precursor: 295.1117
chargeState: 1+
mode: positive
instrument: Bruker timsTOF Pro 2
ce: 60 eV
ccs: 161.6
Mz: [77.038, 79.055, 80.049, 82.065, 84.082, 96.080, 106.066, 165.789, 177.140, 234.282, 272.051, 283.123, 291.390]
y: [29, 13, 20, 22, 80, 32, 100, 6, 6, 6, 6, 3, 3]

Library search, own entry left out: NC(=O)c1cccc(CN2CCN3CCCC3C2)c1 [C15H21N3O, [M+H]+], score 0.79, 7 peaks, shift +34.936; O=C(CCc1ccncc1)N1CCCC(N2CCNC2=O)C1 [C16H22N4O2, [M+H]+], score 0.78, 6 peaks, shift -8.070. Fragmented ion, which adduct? [M+H-CH3OH]+. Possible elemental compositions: C15H22N2O4S (+1.9 ppm), C13H25ClFN2O2P (-6.1 ppm), C19H14N6 (+8.1 ppm); 53 CHNOPSFCl formulas within 10 ppm. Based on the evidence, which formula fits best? C15H22N2O4S. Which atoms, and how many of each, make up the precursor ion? C14H19N2O3S+. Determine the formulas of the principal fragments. 177.140 C11H17N2+, 106.066 C7H8N+, 96.080 C6H10N+, 84.082 C5H10N+, 82.065 C5H8N+, 80.049 C5H6N+, 79.055 C6H7+, 77.038 C6H5+. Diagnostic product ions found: 84.082 = tetrahydropyridinium (piperidine type), 77.038 = phenyl. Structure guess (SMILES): C1CC(C(=O)Nc2ccc(COC)cc2)CCN1S(C)(=O)=O.
